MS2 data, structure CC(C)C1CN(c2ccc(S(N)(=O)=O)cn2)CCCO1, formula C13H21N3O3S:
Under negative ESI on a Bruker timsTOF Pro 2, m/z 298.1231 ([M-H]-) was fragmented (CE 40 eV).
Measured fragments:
- >30%: 196.019 [C7H6N3O2S-]; 298.124 [C13H20N3O3S-]
- 5-30%: 77.966 [NO2S-]; 79.982 [H2NO2S-]; 134.071; 146.072; 173.003; 183.023 [C7H7N2O2S-]; 184.020 [C6H6N3O2S-]; 224.050 [C9H10N3O2S-]; 240.081 [C10H14N3O2S-]
CCS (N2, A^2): 178.7
